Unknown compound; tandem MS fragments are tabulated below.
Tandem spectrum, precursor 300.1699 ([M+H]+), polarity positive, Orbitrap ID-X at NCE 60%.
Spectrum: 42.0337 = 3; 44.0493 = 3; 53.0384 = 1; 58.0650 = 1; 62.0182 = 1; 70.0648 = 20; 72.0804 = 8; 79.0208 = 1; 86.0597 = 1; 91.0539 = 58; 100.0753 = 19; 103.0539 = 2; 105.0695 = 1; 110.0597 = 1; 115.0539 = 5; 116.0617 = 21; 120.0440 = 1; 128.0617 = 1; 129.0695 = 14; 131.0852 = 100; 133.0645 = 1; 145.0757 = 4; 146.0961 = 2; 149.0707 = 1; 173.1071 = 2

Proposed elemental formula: C17H21N3O2. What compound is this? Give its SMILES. CN1CCOC(c2nc(Cc3ccc4c(c3)CCC4)no2)C1.
